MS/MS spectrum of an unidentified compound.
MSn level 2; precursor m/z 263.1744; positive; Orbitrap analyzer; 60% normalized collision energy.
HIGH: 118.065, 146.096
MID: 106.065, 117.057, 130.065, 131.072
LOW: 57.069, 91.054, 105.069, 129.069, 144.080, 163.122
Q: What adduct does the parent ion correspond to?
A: [M+H]+
Q: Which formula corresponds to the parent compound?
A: C15H22N2O2
Q: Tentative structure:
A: CC(C)(C)OC(=O)NCC1CNc2ccccc2C1
